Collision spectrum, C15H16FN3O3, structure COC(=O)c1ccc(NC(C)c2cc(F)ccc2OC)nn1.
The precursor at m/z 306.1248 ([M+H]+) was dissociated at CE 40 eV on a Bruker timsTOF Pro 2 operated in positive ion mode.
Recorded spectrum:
(77.0389 104) <C6H5+>
(103.0548 499)
(122.0355 124)
(123.0613 110) <C8H8F+>
(138.0482 776)
(153.0716 999) <C9H10FO+>
(154.0616 147) <C6H8N3O2+>
